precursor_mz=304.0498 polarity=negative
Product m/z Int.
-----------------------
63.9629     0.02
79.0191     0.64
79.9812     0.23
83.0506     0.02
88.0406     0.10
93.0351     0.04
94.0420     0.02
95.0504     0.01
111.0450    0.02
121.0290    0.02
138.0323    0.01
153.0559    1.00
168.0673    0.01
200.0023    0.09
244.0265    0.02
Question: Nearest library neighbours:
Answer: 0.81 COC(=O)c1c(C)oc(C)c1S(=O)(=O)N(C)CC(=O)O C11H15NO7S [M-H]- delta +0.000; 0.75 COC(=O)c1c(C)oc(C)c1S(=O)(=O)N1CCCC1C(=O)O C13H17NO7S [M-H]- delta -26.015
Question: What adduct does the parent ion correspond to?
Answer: [M-H]-
Question: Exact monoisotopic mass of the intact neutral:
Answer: 305.0569
Question: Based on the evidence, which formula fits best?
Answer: C11H15NO7S
Question: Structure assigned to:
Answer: (2R)-2-[4-(methoxycarbonyl)-2,5-dimethylfuran-3-sulfonamido]propanoic acid
Question: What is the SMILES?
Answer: COC(=O)c1c(C)oc(C)c1S(=O)(=O)NC(C)C(=O)O
Question: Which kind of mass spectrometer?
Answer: Bruker timsTOF Pro 2
Question: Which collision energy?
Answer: 40 eV
Question: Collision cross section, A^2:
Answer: 164.6
